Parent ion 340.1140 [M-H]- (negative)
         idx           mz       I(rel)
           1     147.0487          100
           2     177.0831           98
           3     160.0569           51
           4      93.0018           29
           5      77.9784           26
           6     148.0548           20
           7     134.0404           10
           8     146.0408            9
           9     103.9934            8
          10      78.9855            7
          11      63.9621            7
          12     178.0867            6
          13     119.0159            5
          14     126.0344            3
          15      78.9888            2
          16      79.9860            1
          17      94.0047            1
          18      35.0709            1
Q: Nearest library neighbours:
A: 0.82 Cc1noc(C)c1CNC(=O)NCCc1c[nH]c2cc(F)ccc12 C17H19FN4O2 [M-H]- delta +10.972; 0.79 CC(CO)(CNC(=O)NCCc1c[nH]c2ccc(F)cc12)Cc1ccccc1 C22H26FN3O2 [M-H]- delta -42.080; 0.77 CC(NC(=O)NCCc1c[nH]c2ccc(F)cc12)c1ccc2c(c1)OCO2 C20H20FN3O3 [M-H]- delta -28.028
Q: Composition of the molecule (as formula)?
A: C15H20FN3O3S
Q: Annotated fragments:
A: 177.0831 C10H10FN2-, 160.0569 C10H7FN-, 93.0018 C2H5O2S-
Q: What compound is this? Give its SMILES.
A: CC(CS(C)(=O)=O)NC(=O)NCCc1c[nH]c2ccc(F)cc12
Q: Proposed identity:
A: 1-[2-(5-fluoro-1H-indol-3-yl)ethyl]-3-(1-methanesulfonylpropan-2-yl)urea
Q: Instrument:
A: Bruker timsTOF Pro 2
Q: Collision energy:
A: 60 eV
Q: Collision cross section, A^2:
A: 187.1
